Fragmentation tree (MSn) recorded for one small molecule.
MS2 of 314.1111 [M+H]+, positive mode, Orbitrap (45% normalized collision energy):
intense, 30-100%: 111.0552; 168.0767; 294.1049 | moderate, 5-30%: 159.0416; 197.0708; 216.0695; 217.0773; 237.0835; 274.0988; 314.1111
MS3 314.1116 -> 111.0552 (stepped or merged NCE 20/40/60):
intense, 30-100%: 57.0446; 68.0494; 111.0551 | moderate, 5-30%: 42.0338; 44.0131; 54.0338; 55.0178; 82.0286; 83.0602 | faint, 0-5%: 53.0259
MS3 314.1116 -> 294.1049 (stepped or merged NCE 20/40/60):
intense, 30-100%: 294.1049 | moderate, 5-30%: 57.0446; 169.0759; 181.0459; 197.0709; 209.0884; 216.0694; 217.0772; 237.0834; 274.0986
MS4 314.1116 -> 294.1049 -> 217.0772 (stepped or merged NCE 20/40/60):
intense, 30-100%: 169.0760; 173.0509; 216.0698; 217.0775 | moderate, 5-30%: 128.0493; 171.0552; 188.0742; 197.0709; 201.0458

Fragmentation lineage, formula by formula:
C14H15F3N3O2+ -(C9H8F3NO)-> C5H7N2O+
C14H15F3N3O2+ -(FH)-> C14H14F2N3O2+
Question: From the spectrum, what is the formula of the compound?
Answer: C14H14F3N3O2
Question: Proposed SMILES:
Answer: O=c1cc(NCc2cccc(C(F)(F)F)c2)n(C)c(=O)n1C
